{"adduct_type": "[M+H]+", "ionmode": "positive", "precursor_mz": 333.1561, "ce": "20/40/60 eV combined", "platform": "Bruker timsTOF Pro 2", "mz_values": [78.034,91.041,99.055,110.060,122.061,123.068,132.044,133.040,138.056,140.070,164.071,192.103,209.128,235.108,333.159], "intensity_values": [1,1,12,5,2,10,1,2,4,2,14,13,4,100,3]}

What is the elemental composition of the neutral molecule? C16H20N4O4. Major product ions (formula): 235.108 C12H15N2O3+; 192.103 C11H14NO2+; 164.071 C9H10NO2+; 110.060 C6H8NO+; 99.055 C4H7N2O+. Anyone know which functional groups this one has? methoxy, urea, pyridine. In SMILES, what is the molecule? COc1cc(C2OCCCC2NC(=O)Nc2cc(C)on2)ccn1. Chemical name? 1-[(2R,3S)-2-(2-methoxypyridin-4-yl)oxan-3-yl]-3-(5-methyl-1,2-oxazol-3-yl)urea.
